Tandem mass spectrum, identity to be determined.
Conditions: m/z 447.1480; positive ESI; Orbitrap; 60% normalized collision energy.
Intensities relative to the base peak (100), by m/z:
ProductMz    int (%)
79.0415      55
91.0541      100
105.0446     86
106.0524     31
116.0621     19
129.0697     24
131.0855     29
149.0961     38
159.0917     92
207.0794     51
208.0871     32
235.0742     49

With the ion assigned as [M+H]+, the free molecule has mass 447.1480 - 1.0073 = 446.1407.
The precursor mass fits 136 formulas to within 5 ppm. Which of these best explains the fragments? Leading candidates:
C14H20F2N10O3S -0.3 ppm, 100%
C16H18N10O6 -0.8 ppm, 100%
C24H22N4O3S -1.2 ppm, 100%
C21H20F2N4O5 +1.2 ppm, 100%
Equally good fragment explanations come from C24H22N4O3S and C16H18N10O6. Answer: C24H22N4O3S, with -1.2 ppm error and RDBE 16.
The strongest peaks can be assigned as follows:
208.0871 C13H10N3+, loss of C11H13NO3S
131.0855 C10H11+, loss of C14H12N4O3S
129.0697 C10H9+, loss of C14H14N4O3S
116.0621 C9H8+, loss of C15H15N4O3S
91.0541 C7H7+, loss of C17H16N4O3S; benzyl/tropylium
79.0415 C5H5N+, loss of C19H18N3O3S
Assign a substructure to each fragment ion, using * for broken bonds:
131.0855 *c1ccc2c(c1)CCCC2
129.0697 *c1ccc2c(c1)CCCC2
91.0541 *Cc1ccccc1*
79.0415 *c1cccnc1
Solution: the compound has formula C24H22N4O3S and SMILES O=S(=O)(Nc1ccccc1Cc1nc(-c2cccnc2)no1)c1ccc2c(c1)CCCC2.
